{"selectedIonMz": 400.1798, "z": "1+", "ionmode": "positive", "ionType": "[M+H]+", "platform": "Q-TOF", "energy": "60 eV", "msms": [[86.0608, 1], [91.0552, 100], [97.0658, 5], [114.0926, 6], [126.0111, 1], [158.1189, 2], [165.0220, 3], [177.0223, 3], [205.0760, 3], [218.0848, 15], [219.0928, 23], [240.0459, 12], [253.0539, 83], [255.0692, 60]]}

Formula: C22H26ClN3O2
Smiles: CN(Cc1nc2cc(Cl)ccc2n1Cc1ccccc1)C1(CO)CCOCC1
